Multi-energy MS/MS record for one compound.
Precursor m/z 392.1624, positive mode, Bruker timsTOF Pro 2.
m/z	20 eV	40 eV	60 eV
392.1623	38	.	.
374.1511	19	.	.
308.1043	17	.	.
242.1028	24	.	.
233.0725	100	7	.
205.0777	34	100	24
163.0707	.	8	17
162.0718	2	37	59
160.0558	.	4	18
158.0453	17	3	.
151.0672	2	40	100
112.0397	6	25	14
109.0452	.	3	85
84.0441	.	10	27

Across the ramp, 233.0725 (C12H10FN2O2+) is the base peak at the low end and 151.0672 (C8H8FN2+) at the high end.
1. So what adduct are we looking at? [M+H]+
2. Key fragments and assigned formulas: 374.1511 C19H21FN3O4+; 308.1043 C14H15FN3O4+; 233.0725 C12H10FN2O2+; 205.0777 C11H10FN2O+; 158.0453 C6H8NO4+; 151.0672 C8H8FN2+; 112.0397 C5H6NO2+; 109.0452 C7H6F+
3. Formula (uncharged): C19H22FN3O5
4. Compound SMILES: Cc1ccc(-c2noc(CCC(=O)N(CC(=O)O)C3CCOCC3)n2)cc1F
